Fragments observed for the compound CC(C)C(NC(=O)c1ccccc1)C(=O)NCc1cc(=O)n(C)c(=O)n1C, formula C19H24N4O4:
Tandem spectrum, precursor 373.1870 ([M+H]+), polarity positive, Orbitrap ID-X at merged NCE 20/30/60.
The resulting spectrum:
strong (>30%): 204.1020 [C12H14NO2+] 176.1071 [C11H14NO+] 105.0333 [C7H5O+]
medium (5-30%): 170.0925 [C7H12N3O2+] 95.0489 [C6H7O+]
weak (<5%): 77.0384 [C6H5+]
